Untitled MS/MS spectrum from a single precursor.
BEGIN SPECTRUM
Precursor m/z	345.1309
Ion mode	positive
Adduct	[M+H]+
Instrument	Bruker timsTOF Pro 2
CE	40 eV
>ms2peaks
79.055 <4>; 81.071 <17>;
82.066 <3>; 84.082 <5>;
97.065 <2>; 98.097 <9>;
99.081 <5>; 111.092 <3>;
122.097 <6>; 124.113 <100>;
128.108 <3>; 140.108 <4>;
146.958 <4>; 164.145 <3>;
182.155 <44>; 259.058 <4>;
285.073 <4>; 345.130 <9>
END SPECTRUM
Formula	C15H24N2O3S2
Smiles	c1ccsc1S(=O)(=O)NC1CCN(CC2CCC(C)O2)CC1
